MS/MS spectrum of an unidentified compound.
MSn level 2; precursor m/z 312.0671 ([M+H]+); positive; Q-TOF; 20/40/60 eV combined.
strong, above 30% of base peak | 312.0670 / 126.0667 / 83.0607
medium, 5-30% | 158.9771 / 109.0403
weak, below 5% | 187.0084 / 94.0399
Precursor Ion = C14H16Cl2N3O+
Fragments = 187.0084 C9H9Cl2+, 126.0667 C5H8N3O+, 109.0403 C5H5N2O+, 94.0399 C4H4N3+, 83.0607 C4H7N2+
Formula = C14H15Cl2N3O
Rdbe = 8
Smiles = Cn1nccc1C(=O)NC(C)(C)c1ccc(Cl)c(Cl)c1
